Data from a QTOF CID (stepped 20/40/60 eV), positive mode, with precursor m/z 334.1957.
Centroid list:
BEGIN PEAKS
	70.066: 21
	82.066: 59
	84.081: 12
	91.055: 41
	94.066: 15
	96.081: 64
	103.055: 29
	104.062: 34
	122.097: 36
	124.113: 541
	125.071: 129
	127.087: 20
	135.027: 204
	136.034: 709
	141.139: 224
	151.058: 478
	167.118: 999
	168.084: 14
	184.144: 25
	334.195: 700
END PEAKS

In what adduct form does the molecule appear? [M+H]+. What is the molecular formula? C18H27N3OS. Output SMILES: C=CCN1CCC(NC(=O)NC(C)c2ccccc2SC)CC1.
